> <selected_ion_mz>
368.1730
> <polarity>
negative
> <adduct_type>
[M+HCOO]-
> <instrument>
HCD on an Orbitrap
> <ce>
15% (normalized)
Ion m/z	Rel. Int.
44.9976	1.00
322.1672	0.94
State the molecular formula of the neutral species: C18H21N5O
MS2 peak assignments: 322.1672 C18H20N5O-
Output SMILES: CCOc1ccc(CNc2ccc(CNc3ncn[nH]3)cc2)cc1
What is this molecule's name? N-{4-[(4-ethoxybenzyl)amino]benzyl}-1H-1,2,4-triazol-5-amine
